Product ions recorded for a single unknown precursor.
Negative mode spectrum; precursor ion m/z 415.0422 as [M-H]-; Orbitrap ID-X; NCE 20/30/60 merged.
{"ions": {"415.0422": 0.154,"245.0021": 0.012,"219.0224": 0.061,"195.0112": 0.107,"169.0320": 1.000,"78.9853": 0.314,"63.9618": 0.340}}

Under [M-H]-, neutral M equals 415.0422 + 1.0073 = 416.0495 Da.
Mass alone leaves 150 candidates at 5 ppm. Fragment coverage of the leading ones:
C17H18FO7PS 0.0 ppm, 100%
C16H20ClF3O3S2 +0.1 ppm, 100%
C19H16N2O5S2 -1.4 ppm, 100%
Coverage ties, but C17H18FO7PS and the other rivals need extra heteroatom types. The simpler C19H16N2O5S2 is right (-1.4 ppm; RDBE 13).
Can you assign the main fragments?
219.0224 C10H7N2O2S-, loss of C9H8O3S
195.0112 C9H7O3S-, loss of C10H8N2O2S
169.0320 C8H9O2S-, loss of C11H6N2O3S
78.9853 CH3O2S-, loss of C18H12N2O3S
63.9618 O2S-, loss of C19H15N2O3S
Assigned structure c12ccc(-c3csc(NC(=O)CS(=O)(=O)c4ccc(C)cc4)n3)cc1OCO2; molecular formula C19H16N2O5S2.
